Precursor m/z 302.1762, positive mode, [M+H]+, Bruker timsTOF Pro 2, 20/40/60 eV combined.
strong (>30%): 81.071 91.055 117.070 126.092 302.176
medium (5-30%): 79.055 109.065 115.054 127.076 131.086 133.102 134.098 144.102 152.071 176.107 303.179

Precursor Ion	C18H24NO3+
Formula	C18H23NO3
Name	4-(3-phenylpent-4-enamido)cyclohexane-1-carboxylic acid
Smiles	O=C(O)C1CCC(NC(=O)CC(C=C)c2ccccc2)CC1
